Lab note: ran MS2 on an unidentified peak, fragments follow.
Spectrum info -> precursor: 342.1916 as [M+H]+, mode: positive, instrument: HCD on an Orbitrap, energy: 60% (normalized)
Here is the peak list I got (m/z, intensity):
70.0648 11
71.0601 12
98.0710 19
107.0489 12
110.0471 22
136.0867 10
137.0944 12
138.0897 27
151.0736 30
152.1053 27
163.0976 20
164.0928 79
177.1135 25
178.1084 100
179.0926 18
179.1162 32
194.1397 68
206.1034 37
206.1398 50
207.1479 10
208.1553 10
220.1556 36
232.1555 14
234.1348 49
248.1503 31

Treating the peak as [M+H]+ leaves a neutral of 342.1916 - 1.0073 = 341.1843 Da.
formula_candidates=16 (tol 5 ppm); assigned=C18H23N5O2; error=-2.5 ppm; rdbe=10
Explained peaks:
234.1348 C11H16N5O+, loss of C7H8O
206.1398 C10H16N5+, loss of C8H8O2
194.1397 C9H16N5+, loss of C9H8O2
178.1084 C8H12N5+, loss of C10H12O2
164.0928 C7H10N5+, loss of C11H14O2
Substructure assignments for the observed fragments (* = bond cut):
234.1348 *C(=O)Nc1cnc(N2CCCC2)nc1N(C)C
206.1398 *Nc1cnc(N2CCCC2)nc1N(C)C
Spectrum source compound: CN(C)c1nc(N2CCCC2)ncc1NC(=O)COc1ccccc1, C18H23N5O2.
